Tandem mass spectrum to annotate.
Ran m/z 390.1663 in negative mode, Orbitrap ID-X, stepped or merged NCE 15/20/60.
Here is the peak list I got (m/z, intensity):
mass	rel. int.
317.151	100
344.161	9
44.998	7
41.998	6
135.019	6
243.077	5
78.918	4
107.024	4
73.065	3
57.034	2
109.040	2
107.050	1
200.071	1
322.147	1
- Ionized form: [M+HCOO]-
- Give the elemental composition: C18H23N3O4
- Translate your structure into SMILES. c1ccccc1COC(=O)N1CCC(C#N)(NC(=O)OC(C)(C)C)C1
